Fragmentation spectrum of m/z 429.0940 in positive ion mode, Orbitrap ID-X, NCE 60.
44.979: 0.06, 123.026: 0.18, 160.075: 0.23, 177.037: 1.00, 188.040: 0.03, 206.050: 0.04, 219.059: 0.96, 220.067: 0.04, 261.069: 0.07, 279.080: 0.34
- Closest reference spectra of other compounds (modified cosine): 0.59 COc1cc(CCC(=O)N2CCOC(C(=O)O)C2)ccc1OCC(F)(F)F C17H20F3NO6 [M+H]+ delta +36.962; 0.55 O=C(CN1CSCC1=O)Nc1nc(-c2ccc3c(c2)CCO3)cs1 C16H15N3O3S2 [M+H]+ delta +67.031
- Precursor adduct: [M+H]+
- Elemental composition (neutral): C21H20N2O4S2
- Identify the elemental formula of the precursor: C21H21N2O4S2+
- Elucidated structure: OC(=O)CCc1sc(NC(=O)CSc2ccccc2)nc1-c1ccc(OC)cc1
